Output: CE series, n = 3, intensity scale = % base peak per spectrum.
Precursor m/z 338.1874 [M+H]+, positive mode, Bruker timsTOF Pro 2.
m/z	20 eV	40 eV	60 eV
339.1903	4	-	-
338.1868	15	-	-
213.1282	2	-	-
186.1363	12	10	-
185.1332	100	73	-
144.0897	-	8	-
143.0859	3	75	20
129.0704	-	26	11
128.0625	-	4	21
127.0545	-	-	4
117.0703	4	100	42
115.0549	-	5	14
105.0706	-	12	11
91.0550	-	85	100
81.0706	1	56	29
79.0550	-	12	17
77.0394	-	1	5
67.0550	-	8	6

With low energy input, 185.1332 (C14H17+) is the prominent product ion; with high energy input, 91.0550 (C7H7+) is.
Question: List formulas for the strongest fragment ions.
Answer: 185.1332 C14H17+; 129.0704 C10H9+; 128.0625 C10H8+; 117.0703 C9H9+; 115.0549 C9H7+; 105.0706 C8H9+; 91.0550 C7H7+; 81.0706 C6H9+
Question: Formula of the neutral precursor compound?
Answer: C20H23N3O2
Question: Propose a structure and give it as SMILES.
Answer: O=c1nc(NC(=O)C2(Cc3ccccc3)CC3CCC2C3)ccn1C
Question: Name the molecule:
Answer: 2-benzyl-N-(1-methyl-2-oxo-1,2-dihydropyrimidin-4-yl)bicyclo[2.2.1]heptane-2-carboxamide
